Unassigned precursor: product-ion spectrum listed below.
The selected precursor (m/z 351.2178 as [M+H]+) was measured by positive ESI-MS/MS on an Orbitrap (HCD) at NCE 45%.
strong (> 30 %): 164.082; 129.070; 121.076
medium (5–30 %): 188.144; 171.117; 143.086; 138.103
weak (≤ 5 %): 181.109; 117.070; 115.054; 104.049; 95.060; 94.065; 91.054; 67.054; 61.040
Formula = C21H26N4O
Smiles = O=C(NC1CCc2nc[nH]c2C1)NC1C2CCC1Cc1ccccc1C2
Name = 1-(4,5,6,7-tetrahydro-1H-1,3-benzodiazol-5-yl)-3-{tricyclo[8.2.1.0,3,8]trideca-3,5,7-trien-13-yl}urea
